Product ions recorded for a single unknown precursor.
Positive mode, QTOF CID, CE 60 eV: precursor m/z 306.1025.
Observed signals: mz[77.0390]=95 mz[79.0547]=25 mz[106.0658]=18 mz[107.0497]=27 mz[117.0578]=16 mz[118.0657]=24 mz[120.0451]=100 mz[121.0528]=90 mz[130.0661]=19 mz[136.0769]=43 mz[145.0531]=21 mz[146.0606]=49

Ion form [M+H]+; neutral M computed as 306.1025 - 1.0073 = 305.0952.
formula_candidates=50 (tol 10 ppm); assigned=C13H15N5O2S; error=+1.9 ppm; rdbe=9
My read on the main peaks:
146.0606 C9H8NO+, loss of C4H8N4OS
145.0531 C4H9N4S+, loss of C9H7NO2
136.0769 C8H10NO+, loss of C5H6N4OS
130.0661 C9H8N+, loss of C4H8N4O2S
120.0451 C7H6NO+, loss of C6H10N4OS
118.0657 C8H8N+, loss of C5H8N4O2S
107.0497 C7H7O+, loss of C6H9N5OS
79.0547 C6H7+, loss of C7H9N5O2S
77.0390 C6H5+, loss of C7H11N5O2S; phenyl
Annotation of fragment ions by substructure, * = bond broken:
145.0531 *CC(*)Sc1nnnn1C
136.0769 *CN(*)c1ccccc1OC
120.0451 *N(*)c1ccccc1OC
107.0497 *c1ccccc1OC
Identified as c1cccc(N2CCC(Sc3nnnn3C)C2=O)c1OC (molecular formula C13H15N5O2S).
